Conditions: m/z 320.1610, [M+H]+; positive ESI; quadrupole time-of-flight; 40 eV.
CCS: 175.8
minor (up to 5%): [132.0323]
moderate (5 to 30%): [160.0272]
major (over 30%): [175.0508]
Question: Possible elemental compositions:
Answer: C16H21N3O4 (+1.6 ppm), C13H25ClF3NO2 (+3.5 ppm), C10H23F2N3O6 (-5.5 ppm); 30 CHNOPSFCl formulas within 10 ppm
Question: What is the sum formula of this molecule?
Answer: C16H21N3O4
Question: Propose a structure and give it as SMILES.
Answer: COc1cccn2ncc(C(=O)NCCC3(O)CCCOC3)c12
